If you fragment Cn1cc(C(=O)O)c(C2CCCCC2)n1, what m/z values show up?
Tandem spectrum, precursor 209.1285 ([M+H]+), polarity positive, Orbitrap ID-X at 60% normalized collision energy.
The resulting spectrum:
WEAK, up to 5%: 42.0337	53.0383	56.0492	83.0852	127.0499
MEDIUM, 5 to 30%: 83.0600	109.0393
STRONG, over 30%: 55.0540
